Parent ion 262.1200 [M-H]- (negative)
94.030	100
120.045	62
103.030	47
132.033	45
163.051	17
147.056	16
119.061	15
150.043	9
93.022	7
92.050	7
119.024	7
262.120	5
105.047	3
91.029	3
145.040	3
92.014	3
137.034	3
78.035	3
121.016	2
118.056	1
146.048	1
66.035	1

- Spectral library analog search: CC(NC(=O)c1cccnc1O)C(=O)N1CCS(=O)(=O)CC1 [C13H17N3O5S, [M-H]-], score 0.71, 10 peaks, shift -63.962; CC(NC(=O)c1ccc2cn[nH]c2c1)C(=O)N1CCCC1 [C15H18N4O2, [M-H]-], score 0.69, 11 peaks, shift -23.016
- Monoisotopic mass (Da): 263.1270
- Predicted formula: C13H17N3O3
- Proposed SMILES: Oc1ncccc1C(=O)NC(C)C(=O)N1CCCC1
- Instrument: Bruker timsTOF Pro 2
- Energy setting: 40 eV
- CCS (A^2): 162.7
